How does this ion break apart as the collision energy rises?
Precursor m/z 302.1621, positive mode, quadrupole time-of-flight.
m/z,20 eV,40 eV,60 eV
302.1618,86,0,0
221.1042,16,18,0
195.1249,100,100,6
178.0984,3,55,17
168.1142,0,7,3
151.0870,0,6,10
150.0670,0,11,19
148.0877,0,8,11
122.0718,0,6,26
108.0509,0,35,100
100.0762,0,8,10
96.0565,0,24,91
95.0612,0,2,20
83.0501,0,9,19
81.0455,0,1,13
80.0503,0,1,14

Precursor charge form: [M+H]+. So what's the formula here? C15H19N5O2. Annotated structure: c1c[nH]c(C(=O)NC2CCOCC2Nc2ccncn2)c1C. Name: 3-methyl-N-[(3S,4S)-3-[(pyrimidin-4-yl)amino]oxan-4-yl]-1H-pyrrole-2-carboxamide.
